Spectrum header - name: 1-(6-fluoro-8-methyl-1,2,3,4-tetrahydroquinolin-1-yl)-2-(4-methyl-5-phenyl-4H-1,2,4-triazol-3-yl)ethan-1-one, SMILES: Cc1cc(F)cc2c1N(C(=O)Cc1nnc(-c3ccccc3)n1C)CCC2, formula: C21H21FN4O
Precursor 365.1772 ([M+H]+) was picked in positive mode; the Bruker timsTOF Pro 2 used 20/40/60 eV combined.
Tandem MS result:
[82.029, 2] [118.066, 25] [138.072, 2] [164.051, 4] [164.088, 5] [165.095, 4] [172.088, 54] [192.083, 3] [200.082, 53] [365.178, 100]
Ion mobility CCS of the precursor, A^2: 191.0
